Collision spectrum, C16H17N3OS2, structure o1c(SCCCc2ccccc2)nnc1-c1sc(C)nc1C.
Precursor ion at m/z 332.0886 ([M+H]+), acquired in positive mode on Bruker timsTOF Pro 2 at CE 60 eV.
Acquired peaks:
<mz>65.039 70.029 70.995 85.970 86.006 91.054 96.999 112.022 113.029 114.001 139.033 140.017 155.027 155.994</mz>
<intensity>6 17 21 15 9 100 2 8 7 3 14 3 2 2</intensity>
<ion>"" "" "C3H3S+" "C2NOS+" "" "C7H7+" "C4H3NS+" "C5H6NS+" "C5H7NS+" "C4H4NOS+" "" "" "" ""</ion>
